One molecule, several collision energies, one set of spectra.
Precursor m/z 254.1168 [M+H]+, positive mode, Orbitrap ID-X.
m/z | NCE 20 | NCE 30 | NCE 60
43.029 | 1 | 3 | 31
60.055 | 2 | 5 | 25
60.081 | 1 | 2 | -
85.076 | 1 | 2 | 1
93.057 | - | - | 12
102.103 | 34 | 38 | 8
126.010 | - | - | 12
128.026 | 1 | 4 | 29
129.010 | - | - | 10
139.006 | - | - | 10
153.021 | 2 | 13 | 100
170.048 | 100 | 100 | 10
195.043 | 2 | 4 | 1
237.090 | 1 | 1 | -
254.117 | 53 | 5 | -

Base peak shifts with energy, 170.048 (C7H9ClN3+) first, then 153.021 (C7H6ClN2+) at the top of the ramp.
- Assign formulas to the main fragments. 170.048 C7H9ClN3+; 153.021 C7H6ClN2+; 128.026 C6H7ClN+; 126.010 C6H5ClN+; 93.057 C6H7N+; 60.055 CH6N3+; 43.029 CH3N2+
- So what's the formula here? C11H16ClN5
- To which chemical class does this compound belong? Guanidines
- Compound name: chlorguanide
- Structure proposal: CC(C)N=C(N)N=C(N)Nc1ccc(Cl)cc1
